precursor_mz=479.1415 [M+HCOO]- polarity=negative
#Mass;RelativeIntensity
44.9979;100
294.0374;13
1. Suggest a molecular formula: C22H27ClN2O3S
2. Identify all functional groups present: amide; aniline nitrogen; sulfonamide; benzene ring; aryl chloride
3. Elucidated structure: Cc1ccc(N(CC(=O)NC2CCCCC2)S(=O)(=O)c2ccc(Cl)cc2)cc1C
4. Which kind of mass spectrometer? Orbitrap ID-X
5. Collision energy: NCE 60
